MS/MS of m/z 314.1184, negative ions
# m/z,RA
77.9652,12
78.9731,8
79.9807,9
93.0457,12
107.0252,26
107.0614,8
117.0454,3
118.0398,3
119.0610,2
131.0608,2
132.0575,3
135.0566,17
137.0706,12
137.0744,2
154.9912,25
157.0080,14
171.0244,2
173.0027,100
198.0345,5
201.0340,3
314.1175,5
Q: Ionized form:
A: [M-H]-
Q: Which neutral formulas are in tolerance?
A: C12H19FN5O2P (-1.2 ppm), C13H21N3O4S (+1.3 ppm), C13H21F4NOS (-7.4 ppm), C9H14F5N7 (+8.2 ppm), C9H17N9O2S (+9.8 ppm); 46 CHNOPSFCl formulas within 10 ppm
Q: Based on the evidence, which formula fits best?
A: C13H21N3O4S
Q: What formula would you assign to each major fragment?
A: 157.0080 C5H5N2O2S-, 154.9912 C5H3N2O2S-, 137.0706 C7H9N2O-, 135.0566 C7H7N2O-, 93.0457 C5H5N2-, 79.9807 H2NO2S-, 78.9731 HNO2S-, 77.9652 NO2S-
Q: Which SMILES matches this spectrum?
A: N1(c2ncccc2S(N)(=O)=O)CCOC(COC(C)C)C1
Q: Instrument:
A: Bruker timsTOF Pro 2
Q: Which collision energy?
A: 40 eV
Q: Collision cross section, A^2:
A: 170.5
